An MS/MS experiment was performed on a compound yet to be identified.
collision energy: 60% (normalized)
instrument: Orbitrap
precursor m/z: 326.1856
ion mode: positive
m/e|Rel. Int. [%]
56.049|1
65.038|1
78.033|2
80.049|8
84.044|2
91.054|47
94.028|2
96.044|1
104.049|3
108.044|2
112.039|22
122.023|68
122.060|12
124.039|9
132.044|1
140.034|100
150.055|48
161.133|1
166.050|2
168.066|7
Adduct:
[M+H]+
What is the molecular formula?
C19H23N3O2
Can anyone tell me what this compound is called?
(4-benzylpiperazin-1-yl)-(2-ethoxypyridin-3-yl)methanone
Suggested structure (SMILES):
n1cccc(C(=O)N2CCN(Cc3ccccc3)CC2)c1OCC
